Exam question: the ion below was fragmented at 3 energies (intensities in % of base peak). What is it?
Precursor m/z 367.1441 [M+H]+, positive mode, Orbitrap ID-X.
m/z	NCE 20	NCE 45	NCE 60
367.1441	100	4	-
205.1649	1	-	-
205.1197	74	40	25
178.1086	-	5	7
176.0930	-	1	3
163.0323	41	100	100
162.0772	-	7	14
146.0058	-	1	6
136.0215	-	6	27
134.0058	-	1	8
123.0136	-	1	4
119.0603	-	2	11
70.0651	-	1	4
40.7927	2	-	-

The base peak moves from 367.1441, C17H19N8S+, at the lowest energy to 163.0323, C8H7N2S+, at the highest.
fragments	205.1197 C9H13N6+; 163.0323 C8H7N2S+; 162.0772 C7H8N5+; 119.0603 C7H7N2+
formula	C17H18N8S
smiles	c1csc(-c2[nH]ncc2CN2CCN(c3cnn4cnnc4c3)CC2)c1
name	1-{[3-(THIOPHEN-2-YL)-1H-PYRAZOL-4-YL]METHYL}-4-{[1,2,4]TRIAZOLO[4,3-B]PYRIDAZIN-7-YL}PIPERAZINE
